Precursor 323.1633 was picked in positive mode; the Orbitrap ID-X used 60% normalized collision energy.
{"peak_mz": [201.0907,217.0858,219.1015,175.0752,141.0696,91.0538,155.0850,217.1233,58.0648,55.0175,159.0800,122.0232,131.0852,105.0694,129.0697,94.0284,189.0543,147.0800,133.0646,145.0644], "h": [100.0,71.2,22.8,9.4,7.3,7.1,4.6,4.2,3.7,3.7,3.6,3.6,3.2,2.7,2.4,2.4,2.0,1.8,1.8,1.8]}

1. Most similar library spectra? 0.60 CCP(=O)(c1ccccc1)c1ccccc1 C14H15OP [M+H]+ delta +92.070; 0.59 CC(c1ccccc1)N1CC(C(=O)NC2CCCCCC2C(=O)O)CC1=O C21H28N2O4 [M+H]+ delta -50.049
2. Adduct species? [M+H]+
3. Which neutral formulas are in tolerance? C15H23N4O2P (+0.5 ppm), C21H22O3 (-2.7 ppm), C14H27FN2OS2 (+3.5 ppm); 20 CHNOPSFCl formulas within 5 ppm
4. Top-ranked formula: C21H22O3
5. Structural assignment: O=C1CCCC2=C1C(CCc1ccccc1)C1=C(CCCC1=O)O2
